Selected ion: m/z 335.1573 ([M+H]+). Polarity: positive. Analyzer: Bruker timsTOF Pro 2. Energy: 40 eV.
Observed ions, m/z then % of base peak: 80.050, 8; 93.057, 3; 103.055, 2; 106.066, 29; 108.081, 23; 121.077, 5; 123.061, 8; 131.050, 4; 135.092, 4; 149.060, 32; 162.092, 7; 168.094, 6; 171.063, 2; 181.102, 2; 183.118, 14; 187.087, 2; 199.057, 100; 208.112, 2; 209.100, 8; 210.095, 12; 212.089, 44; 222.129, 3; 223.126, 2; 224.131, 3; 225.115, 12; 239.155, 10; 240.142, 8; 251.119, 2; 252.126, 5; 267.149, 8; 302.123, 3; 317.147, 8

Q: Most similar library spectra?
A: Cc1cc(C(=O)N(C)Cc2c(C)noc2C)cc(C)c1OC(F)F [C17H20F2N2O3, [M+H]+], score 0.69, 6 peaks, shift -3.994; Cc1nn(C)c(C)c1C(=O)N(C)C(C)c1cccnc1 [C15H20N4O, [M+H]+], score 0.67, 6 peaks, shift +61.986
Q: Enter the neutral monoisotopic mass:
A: 334.1493
Q: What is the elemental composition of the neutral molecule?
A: C18H20F2N2O2
Q: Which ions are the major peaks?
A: 212.089 C11H12F2NO+; 199.057 C10H9F2O2+; 149.060 C9H9O2+
Q: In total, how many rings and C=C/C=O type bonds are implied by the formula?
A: 9
Q: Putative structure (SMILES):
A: Cc1cc(C(=O)N(C)C(C)c2cccnc2)cc(C)c1OC(F)F
